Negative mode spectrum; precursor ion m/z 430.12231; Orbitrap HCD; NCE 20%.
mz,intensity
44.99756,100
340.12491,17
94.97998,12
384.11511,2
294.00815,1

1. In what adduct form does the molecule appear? [M+HCOO]-
2. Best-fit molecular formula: C20H17F2N3O3
3. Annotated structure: O=C(O)c1cn(-c2ccc(F)cc2)c2cc(N3CCNCC3)c(F)cc2c1=O
4. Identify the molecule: Sarafloxacin
